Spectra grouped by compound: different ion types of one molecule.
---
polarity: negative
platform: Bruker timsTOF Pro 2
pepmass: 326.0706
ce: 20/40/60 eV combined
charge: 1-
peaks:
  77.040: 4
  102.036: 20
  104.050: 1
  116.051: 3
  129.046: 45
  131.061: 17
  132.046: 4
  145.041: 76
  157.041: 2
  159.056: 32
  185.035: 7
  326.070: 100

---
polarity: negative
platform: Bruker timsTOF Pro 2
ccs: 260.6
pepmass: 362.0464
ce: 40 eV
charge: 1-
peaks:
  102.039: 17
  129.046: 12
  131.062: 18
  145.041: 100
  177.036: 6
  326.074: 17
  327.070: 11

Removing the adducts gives 327.0779 from 326.0706 as [M-H]-; 327.0770 from 362.0464 as [M+Cl]-.
Based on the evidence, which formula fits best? C17H14ClN3O2. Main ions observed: from the [M+Cl]- precursor, 145.041 C8H5N2O-; 131.062 C8H7N2-; 129.046 C8H5N2-. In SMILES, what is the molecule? Cc1c(Cl)cccc1NC(=O)Cn1ncc(=O)c2ccccc21.
